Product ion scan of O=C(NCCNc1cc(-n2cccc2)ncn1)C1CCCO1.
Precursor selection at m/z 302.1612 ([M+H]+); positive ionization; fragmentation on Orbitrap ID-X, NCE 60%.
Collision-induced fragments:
**intense, over 30%** 187.097 [C10H11N4+], 71.049 [C4H7O+]
**moderate, 5 to 30%** 161.082 [C8H9N4+], 142.086 [C7H12NO2+], 134.071, 117.044, 72.044 [C3H6NO+], 44.049 [C2H6N+], 43.054 [C3H7+], 41.038 [C3H5+]
**faint, up to 5%** 214.109 [C11H12N5+], 160.086, 93.044 [C5H5N2+], 68.049 [C4H6N+]
